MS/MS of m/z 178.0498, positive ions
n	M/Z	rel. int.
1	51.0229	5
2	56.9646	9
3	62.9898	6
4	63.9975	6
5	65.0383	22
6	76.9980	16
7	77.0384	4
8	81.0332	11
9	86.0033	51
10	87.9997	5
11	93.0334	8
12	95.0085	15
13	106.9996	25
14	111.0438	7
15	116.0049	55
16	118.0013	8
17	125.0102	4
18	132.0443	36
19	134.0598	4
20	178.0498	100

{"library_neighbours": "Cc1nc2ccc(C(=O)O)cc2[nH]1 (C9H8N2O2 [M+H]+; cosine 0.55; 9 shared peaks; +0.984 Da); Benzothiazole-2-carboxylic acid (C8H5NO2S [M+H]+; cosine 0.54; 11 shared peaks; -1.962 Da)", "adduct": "[M+H]+", "neutral_mass": "177.0426", "formula": "C9H7NO3", "precursor_ion": "C9H8NO3+", "smiles": "Cc1nc2ccc(C(=O)O)cc2o1", "instrument": "Orbitrap ID-X, MSn scans merged into one pseudo-MS2", "collision_energy": "stepped or merged NCE 20/40/45/60"}
